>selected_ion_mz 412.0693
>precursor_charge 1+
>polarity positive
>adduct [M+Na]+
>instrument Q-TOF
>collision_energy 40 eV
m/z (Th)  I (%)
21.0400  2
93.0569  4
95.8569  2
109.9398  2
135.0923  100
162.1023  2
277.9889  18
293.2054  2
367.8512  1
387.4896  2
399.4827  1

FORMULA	C18H17Cl2N5O
FRAGMENTS	277.9889 C12H6Cl2N3O+; 135.0923 C8H11N2+; 93.0569 C6H7N+
GROUPS	benzene ring; pyrazole; aryl chloride
SMILES	Cn1ncc2c1CCCC2Nc1cnn(-c2ccc(Cl)cc2)c(=O)c1Cl
